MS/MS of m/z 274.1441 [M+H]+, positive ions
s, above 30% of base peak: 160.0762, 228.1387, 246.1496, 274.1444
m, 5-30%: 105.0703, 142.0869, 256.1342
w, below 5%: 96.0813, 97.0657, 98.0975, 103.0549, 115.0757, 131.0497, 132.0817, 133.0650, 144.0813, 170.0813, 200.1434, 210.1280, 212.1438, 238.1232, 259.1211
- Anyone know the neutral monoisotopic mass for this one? 273.1365
- What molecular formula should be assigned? C16H19NO3
- What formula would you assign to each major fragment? 256.1342 C16H18NO2+, 246.1496 C15H20NO2+, 228.1387 C15H18NO+, 212.1438 C15H18N+, 160.0762 C10H10NO+, 142.0869 C7H12NO2+, 133.0650 C9H9O+, 105.0703 C8H9+
- Groups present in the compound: carboxylic acid, amide, benzene ring, pyrrolidine
- 2D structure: CC1CN(C(=O)C2Cc3ccccc32)CC1(C)C(=O)O
- Name: rac-(3R,4R)-1-{bicyclo[4.2.0]octa-1,3,5-triene-7-carbonyl}-3,4-dimethylpyrrolidine-3-carboxylic acid
- Instrument: Bruker timsTOF Pro 2
- Energy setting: 20 eV
